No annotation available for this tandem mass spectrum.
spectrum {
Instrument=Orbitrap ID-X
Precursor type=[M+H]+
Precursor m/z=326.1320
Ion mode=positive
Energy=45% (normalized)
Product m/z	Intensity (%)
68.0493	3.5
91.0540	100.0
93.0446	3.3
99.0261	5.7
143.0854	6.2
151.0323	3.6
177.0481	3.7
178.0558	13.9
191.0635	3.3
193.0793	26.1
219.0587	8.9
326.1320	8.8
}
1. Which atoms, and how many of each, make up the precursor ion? C18H20N3OS+
2. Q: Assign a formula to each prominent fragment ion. 219.0587 C11H11N2OS+; 193.0793 C10H13N2S+; 178.0558 C9H10N2S+; 177.0481 C9H9N2S+; 91.0540 C7H7+
3. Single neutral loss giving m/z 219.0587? C7H9N
4. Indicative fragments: 91.0540 = benzyl/tropylium
5. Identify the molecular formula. C18H19N3OS
6. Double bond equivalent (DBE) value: 11
7. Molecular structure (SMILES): CC(C)c1nc(-n2cccc2)sc1C(=O)NCc1ccccc1
8. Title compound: N-BENZYL-4-(PROPAN-2-YL)-2-(1H-PYRROL-1-YL)-1,3-THIAZOLE-5-CARBOXAMIDE
